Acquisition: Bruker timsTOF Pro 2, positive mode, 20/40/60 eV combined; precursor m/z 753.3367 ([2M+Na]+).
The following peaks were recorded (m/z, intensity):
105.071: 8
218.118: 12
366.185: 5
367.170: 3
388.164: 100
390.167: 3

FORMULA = C21H23N3O3
PRECURSOR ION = C42H46N6NaO6+
FRAGMENTS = 388.164 C21H23N3NaO3+, 218.118 C13H16NO2+, 105.071 C8H9+
GROUPS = amide; lactam; benzene ring
SMILES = Cc1ccccc1CN(C)C(=O)CCC(=O)N1CC(=O)Nc2ccccc21
